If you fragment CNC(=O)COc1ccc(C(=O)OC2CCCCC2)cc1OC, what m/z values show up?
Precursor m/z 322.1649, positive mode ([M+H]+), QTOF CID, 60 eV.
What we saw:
strong (>30%): 165.019 [C8H5O4+] 166.026 [C8H6O4+] 153.019
medium (5-30%): 125.024 97.029 [C5H5O2+] 77.039 [C6H5+] 151.040 [C8H7O3+] 149.024 [C8H5O3+] 94.042 [C6H6O+] 93.033 [C6H5O+] 123.044 [C7H7O2+] 168.042 [C8H8O4+]
CCS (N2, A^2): 187.5
